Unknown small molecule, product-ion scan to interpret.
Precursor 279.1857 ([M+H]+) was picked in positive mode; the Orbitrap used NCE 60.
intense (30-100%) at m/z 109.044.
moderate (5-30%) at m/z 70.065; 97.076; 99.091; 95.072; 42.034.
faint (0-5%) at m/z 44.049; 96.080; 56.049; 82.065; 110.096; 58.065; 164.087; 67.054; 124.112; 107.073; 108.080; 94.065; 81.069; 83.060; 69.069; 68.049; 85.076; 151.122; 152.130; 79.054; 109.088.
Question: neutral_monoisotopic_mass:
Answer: 278.1794
Question: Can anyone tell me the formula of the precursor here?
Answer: C16H24FN2O+
Question: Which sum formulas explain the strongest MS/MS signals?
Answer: 109.044 C7H6F+, 99.091 C5H11N2+, 97.076 C5H9N2+, 96.080 C6H10N+, 95.072 C6H9N+, 70.065 C4H8N+, 44.049 C2H6N+, 42.034 C2H4N+
Question: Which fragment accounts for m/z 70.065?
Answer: C4H8N+
Question: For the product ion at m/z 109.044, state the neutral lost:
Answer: C9H18N2O
Question: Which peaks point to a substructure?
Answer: 109.044 = fluorobenzyl
Question: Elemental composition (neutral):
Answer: C16H23FN2O
Question: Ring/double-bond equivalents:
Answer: 6
Question: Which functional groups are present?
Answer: alcohol; tertiary amine; benzene ring; piperazine; aryl fluoride
Question: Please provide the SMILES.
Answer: OC(CN1CCN(Cc2ccccc2F)CC1)C1CC1
